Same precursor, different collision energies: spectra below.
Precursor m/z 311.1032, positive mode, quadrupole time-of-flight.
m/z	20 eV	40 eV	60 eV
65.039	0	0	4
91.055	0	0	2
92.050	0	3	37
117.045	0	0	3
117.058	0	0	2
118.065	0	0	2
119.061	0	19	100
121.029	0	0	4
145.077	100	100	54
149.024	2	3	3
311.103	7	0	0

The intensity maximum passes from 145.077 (C9H9N2+) at low energy to 119.061 (C7H7N2+) at high energy.
Adduct: [M+H]+
Formula: C17H14N2O4
Smiles: c1c(C(=O)OCc2cn3cc(C)ccc3n2)ccc2c1OCO2
